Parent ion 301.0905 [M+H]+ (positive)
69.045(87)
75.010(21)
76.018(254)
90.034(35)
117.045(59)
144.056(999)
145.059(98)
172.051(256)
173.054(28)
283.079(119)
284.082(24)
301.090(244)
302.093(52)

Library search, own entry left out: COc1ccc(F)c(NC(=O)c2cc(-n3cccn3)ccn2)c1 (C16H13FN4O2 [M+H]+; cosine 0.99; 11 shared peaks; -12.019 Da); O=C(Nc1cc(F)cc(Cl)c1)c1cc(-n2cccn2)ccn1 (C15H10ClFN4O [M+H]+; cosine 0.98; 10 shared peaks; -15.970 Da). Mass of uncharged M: 300.0823. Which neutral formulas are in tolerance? C15H10F2N4O (+3.2 ppm), C15H13FN4S (-4.2 ppm), C13H16O8 (-4.3 ppm), C16H19Cl2F (-5.2 ppm), C8H7F3N10 (+8.3 ppm); 49 CHNOPSFCl formulas within 10 ppm. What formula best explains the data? C15H10F2N4O. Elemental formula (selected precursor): C15H11F2N4O+. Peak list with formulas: 172.051 C9H6N3O+, 144.056 C8H6N3+, 76.018 C5H2N+. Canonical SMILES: O=C(Nc1ccc(F)cc1F)c1cc(-n2cccn2)ccn1. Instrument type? Bruker timsTOF Pro 2. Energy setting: stepped 20/40/60 eV. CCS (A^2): 165.9.
